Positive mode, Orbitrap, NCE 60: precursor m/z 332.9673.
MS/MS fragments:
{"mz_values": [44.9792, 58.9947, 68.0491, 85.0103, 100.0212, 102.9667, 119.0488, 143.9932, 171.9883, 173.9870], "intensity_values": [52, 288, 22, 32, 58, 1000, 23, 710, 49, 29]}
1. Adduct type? [M+H]+
2. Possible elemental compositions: C8H8ClF2N2O4PS (+0.4 ppm), C20H3Cl2F (+1.3 ppm), C13H11Cl2O2PS (+1.8 ppm), C12H5N4O2PS2 (+2.6 ppm), C12H10Cl2N2OS2 (-3.4 ppm); 40 CHNOPSFCl formulas within 5 ppm
3. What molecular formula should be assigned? C12H10Cl2N2OS2
4. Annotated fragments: 143.9932 C5H6NS2+; 100.0212 C4H6NS+; 58.9947 C2H3S+
5. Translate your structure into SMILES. Cc1csc(SCC(=O)Nc2c(Cl)cccc2Cl)n1
